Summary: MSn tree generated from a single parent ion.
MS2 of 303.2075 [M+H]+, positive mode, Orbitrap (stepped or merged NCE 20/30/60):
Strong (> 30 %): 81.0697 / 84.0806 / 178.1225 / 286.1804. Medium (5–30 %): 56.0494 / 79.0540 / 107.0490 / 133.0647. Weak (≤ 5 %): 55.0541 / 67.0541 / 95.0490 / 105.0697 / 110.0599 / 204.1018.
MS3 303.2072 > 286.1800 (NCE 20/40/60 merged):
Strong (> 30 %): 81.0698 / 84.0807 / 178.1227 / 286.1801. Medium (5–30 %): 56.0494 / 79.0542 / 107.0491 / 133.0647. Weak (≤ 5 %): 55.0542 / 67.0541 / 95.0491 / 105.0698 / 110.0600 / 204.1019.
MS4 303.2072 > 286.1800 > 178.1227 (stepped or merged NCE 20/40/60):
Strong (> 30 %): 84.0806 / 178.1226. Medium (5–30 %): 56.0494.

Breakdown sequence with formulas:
C18H27N2O2+ -(H3N)-> C18H24NO2+ -(C7H8O)-> C11H16NO+
Q: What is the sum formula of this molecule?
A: C18H26N2O2
Q: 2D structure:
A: NC1CCC(C(=O)N2CCC(Oc3ccccc3)CC2)CC1
